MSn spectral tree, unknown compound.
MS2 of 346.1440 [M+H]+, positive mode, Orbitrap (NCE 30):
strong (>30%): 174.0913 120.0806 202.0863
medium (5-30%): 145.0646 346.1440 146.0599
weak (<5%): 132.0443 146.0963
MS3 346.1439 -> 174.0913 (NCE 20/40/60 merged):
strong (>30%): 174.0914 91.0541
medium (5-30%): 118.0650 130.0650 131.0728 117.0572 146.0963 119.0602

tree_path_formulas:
C22H20NO3+ -(C11H8O2)-> C11H12NO+
Neutral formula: C22H19NO3
Inferred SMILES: C(=O)(Oc1cccc2ccccc12)C1CC(=O)N(c2ccc(C)cc2)C1
